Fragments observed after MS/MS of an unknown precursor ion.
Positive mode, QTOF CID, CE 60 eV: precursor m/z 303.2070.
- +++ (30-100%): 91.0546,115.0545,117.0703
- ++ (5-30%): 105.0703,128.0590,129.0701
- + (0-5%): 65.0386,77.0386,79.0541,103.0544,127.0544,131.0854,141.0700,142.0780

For [M+H]+ the neutral molecule weighs 303.2070 - 1.0073 = 302.1997.
Elemental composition C18H26N2O2 (+1.0 ppm, RDBE 7), picked from 11 formulas within 10 ppm.
Formulas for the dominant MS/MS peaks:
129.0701 C10H9+, loss of C8H18N2O2
117.0703 C9H9+, loss of C9H18N2O2
115.0545 C9H7+, loss of C9H20N2O2
105.0703 C8H9+, loss of C10H18N2O2
91.0546 C7H7+, loss of C11H20N2O2; benzyl/tropylium
Proposed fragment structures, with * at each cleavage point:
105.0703 *CC(*)c1ccccc1
91.0546 *C(*)c1ccccc1
Pretty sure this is CC1CN(C(=O)NCC2CCCO2)CCC1c1ccccc1 - formula checks out as C18H26N2O2.
